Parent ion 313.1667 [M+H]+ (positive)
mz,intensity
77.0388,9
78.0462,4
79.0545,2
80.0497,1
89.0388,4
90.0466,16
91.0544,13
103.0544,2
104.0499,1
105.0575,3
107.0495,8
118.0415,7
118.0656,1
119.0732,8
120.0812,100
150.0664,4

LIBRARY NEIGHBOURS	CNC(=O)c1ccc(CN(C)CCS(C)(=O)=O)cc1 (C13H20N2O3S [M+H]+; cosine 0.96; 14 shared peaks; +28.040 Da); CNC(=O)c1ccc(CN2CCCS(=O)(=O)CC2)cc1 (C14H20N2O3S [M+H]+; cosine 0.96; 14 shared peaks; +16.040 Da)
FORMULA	C17H20N4O2
SMILES	CNC(=O)c1ccc(CN(c2nccc(OC)n2)C2CC2)cc1
INSTRUMENT	Bruker timsTOF Pro 2
COLLISION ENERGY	60 eV
CCS	179.6
